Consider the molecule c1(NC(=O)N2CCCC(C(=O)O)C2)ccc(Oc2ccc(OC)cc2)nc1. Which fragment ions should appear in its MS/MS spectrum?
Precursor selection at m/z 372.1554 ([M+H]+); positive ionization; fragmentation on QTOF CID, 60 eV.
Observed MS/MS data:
strong (>30%): 108.0575 [C5H6N3+] 211.0510 [C12H7N2O2+] 243.0767 [C13H11N2O3+]
medium (5-30%): 77.0393 [C6H5+] 78.0471 [C6H6+] 92.0264 119.0245 [C6H3N2O+] 120.0320 [C6H4N2O+] 124.0522 [C5H6N3O+] 137.0352 [C6H5N2O2+] 171.0558 [C10H7N2O+] 172.0654 [C10H8N2O+] 199.0506 [C11H7N2O2+] 200.0587 [C11H8N2O2+] 227.0455 [C12H7N2O3+] 228.0536
